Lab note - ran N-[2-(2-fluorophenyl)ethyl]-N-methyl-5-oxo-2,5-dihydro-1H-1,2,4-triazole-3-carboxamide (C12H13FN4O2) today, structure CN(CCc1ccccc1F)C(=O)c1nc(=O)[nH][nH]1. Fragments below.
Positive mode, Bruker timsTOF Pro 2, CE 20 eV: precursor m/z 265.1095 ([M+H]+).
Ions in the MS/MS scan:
265.1095[100] = C12H14FN4O2+
123.0607[94] = C8H8F+
143.0565[39] = C4H7N4O2+
103.0545[8] = C8H7+
125.0457[5] = C4H5N4O+
112.0133[2] = C3H2N3O2+
